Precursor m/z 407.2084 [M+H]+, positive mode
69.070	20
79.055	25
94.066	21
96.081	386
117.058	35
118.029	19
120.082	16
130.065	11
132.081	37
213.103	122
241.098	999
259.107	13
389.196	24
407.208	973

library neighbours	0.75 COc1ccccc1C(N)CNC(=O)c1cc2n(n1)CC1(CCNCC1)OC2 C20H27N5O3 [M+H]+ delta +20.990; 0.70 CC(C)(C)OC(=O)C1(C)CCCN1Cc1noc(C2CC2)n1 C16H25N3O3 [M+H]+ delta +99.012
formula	C23H26N4O3
smiles	O=C(NCC(CO)Cc1cccnc1)c1ccc2c(=O)n3c(nc2c1)CCCCC3
instrument	Bruker timsTOF Pro 2
collision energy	stepped 20/40/60 eV
ccs	201.9
